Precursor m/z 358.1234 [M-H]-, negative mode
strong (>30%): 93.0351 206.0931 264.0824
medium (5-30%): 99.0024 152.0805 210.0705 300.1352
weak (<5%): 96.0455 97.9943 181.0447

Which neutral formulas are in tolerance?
C18H21N3O3S (+0.9 ppm), C9H20F2N7O4P (+6.8 ppm), C15H17N7O4 (-9.8 ppm); 79 CHNOPSFCl formulas within 10 ppm
What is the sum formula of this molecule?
C18H21N3O3S
Q: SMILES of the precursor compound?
O=C(Nc1nccs1)C1CCCN(C(=O)CCOc2ccccc2)C1
Which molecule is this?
1-(3-phenoxypropanoyl)-N-(1,3-thiazol-2-yl)piperidine-3-carboxamide
Instrument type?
Bruker timsTOF Pro 2
Which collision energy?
40 eV
CCS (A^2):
184.9
